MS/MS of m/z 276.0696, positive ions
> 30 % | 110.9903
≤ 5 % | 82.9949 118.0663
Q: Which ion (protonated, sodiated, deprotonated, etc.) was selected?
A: [M+H]+
Q: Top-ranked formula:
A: C14H13NO3S
Q: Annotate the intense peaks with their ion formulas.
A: 110.9903 C5H3OS+
Q: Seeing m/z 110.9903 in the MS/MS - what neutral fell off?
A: C9H11NO2
Q: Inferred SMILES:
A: O=C(O)CCc1ccc(NC(=O)c2cccs2)cc1
Q: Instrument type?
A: Bruker timsTOF Pro 2
Q: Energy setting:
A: 40 eV
Q: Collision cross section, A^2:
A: 164.6
